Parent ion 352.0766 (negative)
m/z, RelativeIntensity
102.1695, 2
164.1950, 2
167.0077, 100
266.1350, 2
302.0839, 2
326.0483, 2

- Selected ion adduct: [M+HCOO]-
- what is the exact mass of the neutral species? 307.0791
- State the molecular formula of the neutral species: C14H14FN3O2S
- Annotate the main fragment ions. 167.0077 C7H4FN2S-
- Does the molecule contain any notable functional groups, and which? lactam; alcohol; benzene ring; thiazole; aryl fluoride
- Molecular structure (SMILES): O=C1NCC(O)CC12CN(c1nc3cccc(F)c3s1)C2
- MS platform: Bruker timsTOF Pro 2
- Which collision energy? 40 eV
- CCS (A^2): 184.1
